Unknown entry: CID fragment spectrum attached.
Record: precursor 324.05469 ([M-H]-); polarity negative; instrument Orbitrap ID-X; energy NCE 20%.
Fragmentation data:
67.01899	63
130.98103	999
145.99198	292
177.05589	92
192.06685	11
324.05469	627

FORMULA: C14H15NO6S
RDBE: 8
SMILES: COc1cccc(CC(NS(=O)(=O)c2ccoc2)C(=O)O)c1
